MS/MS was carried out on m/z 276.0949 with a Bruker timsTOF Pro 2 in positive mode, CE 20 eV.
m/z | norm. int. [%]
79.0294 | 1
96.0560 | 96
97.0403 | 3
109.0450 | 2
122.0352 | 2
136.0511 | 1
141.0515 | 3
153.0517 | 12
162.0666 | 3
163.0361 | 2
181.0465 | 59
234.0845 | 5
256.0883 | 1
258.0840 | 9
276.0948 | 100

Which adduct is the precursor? [M+H]+
What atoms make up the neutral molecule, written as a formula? C14H11F2N3O
Annotate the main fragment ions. 181.0465 C10H7F2O+; 153.0517 C9H7F2+; 96.0560 C4H6N3+
What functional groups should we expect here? amide; benzene ring; aryl fluoride
Compound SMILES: O=C(Nc1cnccn1)C1CC1c1ccc(F)cc1F
Compound: 2-(2,4-difluorophenyl)-N-(pyrazin-2-yl)cyclopropane-1-carboxamide
